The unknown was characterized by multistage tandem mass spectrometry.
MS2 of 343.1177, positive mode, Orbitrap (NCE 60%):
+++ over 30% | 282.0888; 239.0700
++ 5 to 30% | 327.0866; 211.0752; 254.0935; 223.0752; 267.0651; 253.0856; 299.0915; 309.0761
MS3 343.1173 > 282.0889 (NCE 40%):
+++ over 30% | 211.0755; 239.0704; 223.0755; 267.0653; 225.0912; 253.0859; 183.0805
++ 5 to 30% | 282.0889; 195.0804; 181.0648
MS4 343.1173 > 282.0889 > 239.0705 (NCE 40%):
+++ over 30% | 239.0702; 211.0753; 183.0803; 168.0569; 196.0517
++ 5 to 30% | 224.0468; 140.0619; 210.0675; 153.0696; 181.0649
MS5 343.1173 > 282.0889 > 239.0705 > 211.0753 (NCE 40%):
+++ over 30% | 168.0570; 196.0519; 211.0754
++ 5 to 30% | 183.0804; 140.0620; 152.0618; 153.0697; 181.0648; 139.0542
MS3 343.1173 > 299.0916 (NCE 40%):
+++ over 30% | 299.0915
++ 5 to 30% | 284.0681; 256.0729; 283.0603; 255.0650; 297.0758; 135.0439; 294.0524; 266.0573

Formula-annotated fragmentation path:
C19H19O6+ -(C2H5O2)-> C17H14O4+ -(C2H3O)-> C15H11O3+ -(CO)-> C14H11O2+
C19H19O6+ -(C2H4O)-> C17H15O5+
{"adduct": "[M+H]+", "formula": "C19H18O6", "np_class": "Shikimates and Phenylpropanoids / Flavonoids / Flavonols", "smiles": "COc1ccc(-c2oc3cc(OC)cc(OC)c3c(=O)c2OC)cc1", "name": "Tetramethylkaempferol"}
